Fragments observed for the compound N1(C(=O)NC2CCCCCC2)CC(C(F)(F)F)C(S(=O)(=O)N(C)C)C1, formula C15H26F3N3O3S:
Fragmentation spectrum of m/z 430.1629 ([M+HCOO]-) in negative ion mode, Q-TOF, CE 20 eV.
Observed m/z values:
- +++ >30%: 108.0125,384.1561,430.1615
- ++ 5-30%: 275.1367
- + <5%: 364.1477
